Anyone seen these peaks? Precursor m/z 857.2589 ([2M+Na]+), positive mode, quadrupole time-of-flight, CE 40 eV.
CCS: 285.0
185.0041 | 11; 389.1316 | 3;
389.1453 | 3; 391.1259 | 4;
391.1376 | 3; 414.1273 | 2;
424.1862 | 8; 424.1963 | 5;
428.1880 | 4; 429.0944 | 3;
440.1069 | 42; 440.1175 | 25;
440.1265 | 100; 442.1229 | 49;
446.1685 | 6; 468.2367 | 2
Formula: C22H24ClNO5
